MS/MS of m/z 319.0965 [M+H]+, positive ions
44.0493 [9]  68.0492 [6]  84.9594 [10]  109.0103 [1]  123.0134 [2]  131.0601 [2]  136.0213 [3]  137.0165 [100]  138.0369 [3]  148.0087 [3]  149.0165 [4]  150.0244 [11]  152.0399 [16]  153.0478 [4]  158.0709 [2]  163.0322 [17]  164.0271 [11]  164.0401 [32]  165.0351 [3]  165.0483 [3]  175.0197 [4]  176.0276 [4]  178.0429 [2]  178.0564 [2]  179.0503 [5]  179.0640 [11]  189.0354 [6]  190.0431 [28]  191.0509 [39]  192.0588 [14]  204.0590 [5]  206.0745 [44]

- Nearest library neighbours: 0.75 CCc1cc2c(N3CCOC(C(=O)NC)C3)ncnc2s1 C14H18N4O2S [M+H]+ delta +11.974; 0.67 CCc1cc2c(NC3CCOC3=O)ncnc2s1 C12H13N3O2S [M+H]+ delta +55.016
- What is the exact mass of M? 318.0899
- Candidate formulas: C20H14O4 (0.0 ppm), C13H14N6O2S (-2.1 ppm), C15H17F3O2S (-2.9 ppm), C14H23O2PS2 (+4.8 ppm); 38 CHNOPSFCl formulas within 5 ppm
- Which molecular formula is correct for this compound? C13H14N6O2S
- SMILES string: CCc1cc2c(NCCn3cc(C(=O)O)nn3)ncnc2s1
- Instrument: Orbitrap ID-X
- Collision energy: NCE 60%
